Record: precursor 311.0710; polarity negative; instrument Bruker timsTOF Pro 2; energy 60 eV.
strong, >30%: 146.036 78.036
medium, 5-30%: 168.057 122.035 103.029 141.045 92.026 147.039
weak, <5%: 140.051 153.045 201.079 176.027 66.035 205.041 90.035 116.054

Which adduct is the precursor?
[M-H]-
Candidate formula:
C16H13ClN4O
Candidate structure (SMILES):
Cc1cn(-c2ccccc2Cl)nc1NC(=O)c1cccnc1
